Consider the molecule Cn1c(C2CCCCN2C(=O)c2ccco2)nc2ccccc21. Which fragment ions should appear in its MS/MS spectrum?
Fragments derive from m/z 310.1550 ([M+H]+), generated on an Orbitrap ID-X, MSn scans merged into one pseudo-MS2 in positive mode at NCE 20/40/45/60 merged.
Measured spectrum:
(65.038,174)  (95.013,999)  (133.076,236)  (145.076,182)  (155.060,180)  (170.084,254)  (199.123,790)  (310.155,572)
